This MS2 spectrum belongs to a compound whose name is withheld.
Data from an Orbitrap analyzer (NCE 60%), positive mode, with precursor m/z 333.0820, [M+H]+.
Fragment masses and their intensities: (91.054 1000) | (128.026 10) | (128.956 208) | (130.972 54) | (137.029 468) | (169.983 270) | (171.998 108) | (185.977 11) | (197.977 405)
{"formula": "C17H17ClN2OS", "smiles": "CC(CNC(=O)c1cc2sc(Cl)cc2n1C)c1ccccc1"}
